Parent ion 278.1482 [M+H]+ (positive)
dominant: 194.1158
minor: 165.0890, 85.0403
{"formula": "C12H18F3N3O", "smiles": "c1(CNC2CCCCC2CC(F)(F)F)nc(C)no1", "instrument": "Bruker timsTOF Pro 2", "collision_energy": "20 eV"}
